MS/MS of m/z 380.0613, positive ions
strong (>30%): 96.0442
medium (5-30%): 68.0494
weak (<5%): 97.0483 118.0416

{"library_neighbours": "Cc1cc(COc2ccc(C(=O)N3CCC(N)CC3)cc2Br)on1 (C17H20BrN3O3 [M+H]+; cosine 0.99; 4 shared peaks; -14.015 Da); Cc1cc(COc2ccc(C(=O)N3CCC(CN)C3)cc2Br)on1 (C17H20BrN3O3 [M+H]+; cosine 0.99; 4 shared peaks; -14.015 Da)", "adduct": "[M+H]+", "neutral_mass": "379.0532", "formula": "C16H18BrN3O3", "fragments": "96.0442 C5H6NO+; 68.0494 C4H6N+", "smiles": "Cc1cc(COc2ccc(C(=O)N3CCNCC3)cc2Br)on1", "instrument": "Bruker timsTOF Pro 2", "collision_energy": "60 eV", "ccs": "184.0"}
